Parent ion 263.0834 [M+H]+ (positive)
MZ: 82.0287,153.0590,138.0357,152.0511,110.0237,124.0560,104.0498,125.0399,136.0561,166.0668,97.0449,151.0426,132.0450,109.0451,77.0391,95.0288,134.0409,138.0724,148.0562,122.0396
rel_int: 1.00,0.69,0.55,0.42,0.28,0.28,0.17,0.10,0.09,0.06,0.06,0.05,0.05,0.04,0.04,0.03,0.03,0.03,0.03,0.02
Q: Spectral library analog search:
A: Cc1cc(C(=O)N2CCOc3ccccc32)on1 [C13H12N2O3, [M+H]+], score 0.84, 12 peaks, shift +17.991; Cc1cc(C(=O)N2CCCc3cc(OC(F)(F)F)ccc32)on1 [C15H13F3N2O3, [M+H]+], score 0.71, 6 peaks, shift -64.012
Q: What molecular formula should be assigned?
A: C13H11FN2O3
Q: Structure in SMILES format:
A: Cc1cc(C(=O)N2CCOc3cc(F)ccc32)on1
Q: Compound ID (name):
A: 7-fluoro-4-(3-methyl-1,2-oxazole-5-carbonyl)-3,4-dihydro-2H-1,4-benzoxazine
Q: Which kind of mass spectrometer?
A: Bruker timsTOF Pro 2
Q: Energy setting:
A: 40 eV
Q: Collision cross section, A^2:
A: 153.1
